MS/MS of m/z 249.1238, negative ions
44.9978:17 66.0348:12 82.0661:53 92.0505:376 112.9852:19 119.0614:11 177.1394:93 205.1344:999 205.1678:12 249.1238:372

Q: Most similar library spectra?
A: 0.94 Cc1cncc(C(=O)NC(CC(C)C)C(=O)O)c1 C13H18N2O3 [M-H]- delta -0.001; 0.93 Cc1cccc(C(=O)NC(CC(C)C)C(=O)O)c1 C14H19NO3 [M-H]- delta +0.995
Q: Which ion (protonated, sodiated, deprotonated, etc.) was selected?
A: [M-H]-
Q: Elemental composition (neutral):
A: C13H18N2O3
Q: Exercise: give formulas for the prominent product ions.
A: 205.1344 C12H17N2O-, 177.1394 C11H17N2-, 92.0505 C6H6N-
Q: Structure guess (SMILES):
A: Cc1cccnc1C(=O)NC(CC(C)C)C(=O)O
Q: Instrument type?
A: Orbitrap ID-X, MSn scans merged into one pseudo-MS2
Q: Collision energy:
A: NCE 20/30/40/60 merged
